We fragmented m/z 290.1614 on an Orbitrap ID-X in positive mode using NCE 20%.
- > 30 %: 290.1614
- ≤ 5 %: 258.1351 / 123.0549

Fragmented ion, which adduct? [M+H]+
Chemical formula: C14H19N5O2
Which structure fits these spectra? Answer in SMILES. C(COC)c1nc(-c2cnc(C3CCCC3)nc2N)no1
